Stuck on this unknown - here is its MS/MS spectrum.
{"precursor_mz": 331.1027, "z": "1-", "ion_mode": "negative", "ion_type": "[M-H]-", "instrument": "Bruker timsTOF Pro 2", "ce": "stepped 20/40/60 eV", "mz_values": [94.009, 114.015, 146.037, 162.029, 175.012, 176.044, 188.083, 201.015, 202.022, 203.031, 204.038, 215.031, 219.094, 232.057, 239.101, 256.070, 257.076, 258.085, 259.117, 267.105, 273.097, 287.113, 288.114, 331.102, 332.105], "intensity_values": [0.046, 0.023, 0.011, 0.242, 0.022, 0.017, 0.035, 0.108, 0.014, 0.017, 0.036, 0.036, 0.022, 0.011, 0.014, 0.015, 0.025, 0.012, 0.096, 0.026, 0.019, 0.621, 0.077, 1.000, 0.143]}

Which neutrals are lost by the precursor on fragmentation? CO2 (carbon dioxide) to 287.113
Which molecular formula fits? C13H15F3N4O3
Rings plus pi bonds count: 7
Any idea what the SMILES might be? O=C(O)CN1CCCCC(Nc2ccc(C(F)(F)F)nn2)C1=O
Which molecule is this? 2-(2-oxo-3-{[6-(trifluoromethyl)pyridazin-3-yl]amino}azepan-1-yl)acetic acid
